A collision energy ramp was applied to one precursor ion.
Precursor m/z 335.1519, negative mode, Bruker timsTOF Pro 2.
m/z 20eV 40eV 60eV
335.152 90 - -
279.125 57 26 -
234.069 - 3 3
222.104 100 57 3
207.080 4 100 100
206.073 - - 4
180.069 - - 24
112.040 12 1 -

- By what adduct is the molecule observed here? [M-H]-
- Annotate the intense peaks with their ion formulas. 279.125 C16H15N4O-, 222.104 C14H12N3-, 112.040 C5H6NO2-
- Molecular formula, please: C19H20N4O2
- Output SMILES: CCC(=O)NCC(=O)Nc1ccc(-c2nc3ccccc3n2C)cc1
- Identified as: N-({[4-(1-methyl-1H-1,3-benzodiazol-2-yl)phenyl]carbamoyl}methyl)propanamide
